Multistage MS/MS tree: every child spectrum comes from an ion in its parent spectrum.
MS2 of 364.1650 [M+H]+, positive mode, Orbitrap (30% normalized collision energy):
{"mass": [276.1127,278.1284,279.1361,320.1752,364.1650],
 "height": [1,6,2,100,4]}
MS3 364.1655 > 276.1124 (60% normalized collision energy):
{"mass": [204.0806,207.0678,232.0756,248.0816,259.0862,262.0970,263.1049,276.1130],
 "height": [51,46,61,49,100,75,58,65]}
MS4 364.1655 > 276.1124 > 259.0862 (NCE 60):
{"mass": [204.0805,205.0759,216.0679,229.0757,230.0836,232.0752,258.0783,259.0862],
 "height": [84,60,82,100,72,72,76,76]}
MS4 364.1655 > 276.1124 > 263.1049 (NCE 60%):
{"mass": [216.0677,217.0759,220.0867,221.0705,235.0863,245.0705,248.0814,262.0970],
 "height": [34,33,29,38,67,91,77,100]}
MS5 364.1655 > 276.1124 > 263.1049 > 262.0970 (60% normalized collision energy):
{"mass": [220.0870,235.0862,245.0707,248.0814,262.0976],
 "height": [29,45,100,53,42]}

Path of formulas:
C21H22N3O3+ -(C4H8O2)-> C17H14N3O+ -(H3N)-> C17H11N2O+
C21H22N3O3+ -(C4H8O2)-> C17H14N3O+ -(CH)-> C16H13N3O+ -(H)-> C16H12N3O+
Molecular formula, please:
C21H21N3O3
Likely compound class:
Quinolines and derivatives / Quinoline carboxylic acids
Top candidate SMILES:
CNc1ncc(-c2ccc3c(=O)c(C(=O)O)cn(C4CC4)c3c2C)cc1C
So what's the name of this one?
Ozenoxacin
